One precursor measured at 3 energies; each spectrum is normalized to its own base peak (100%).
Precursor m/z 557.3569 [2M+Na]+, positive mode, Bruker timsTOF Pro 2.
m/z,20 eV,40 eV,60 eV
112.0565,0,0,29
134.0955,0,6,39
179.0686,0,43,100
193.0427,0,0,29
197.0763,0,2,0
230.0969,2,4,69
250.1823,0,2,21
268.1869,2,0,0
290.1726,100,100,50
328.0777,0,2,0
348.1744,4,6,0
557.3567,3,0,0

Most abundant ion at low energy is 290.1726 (C15H25NNaO3+); at high energy it is 179.0686 (C8H12NaO3+).
1. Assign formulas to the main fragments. 290.1726 C15H25NNaO3+; 250.1823 C15H24NO2+; 179.0686 C8H12NaO3+; 134.0955 C9H12N+
2. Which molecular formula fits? C15H25NO3
3. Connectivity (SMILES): CCC(CC)(CC(=O)N1CCC2CCCC21)C(=O)O
